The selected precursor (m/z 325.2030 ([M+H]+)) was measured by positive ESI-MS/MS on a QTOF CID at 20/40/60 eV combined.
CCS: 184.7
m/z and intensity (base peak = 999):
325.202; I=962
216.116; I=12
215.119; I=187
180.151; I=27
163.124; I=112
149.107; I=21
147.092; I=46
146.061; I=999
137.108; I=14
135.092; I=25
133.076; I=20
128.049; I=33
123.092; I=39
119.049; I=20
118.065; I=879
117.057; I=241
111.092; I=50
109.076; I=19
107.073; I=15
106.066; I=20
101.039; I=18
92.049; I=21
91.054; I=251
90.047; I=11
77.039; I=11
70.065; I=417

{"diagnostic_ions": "70.065 = pyrrolinium (proline/pyrrolidine immonium)", "formula": "C19H24N4O", "rdbe": "10", "groups": "amide, pyridine, pyrrolidine, pyrazole", "smiles": "Cc1nn(C)c(C)c1C1CCCN1C(=O)C1CC1c1cccnc1"}
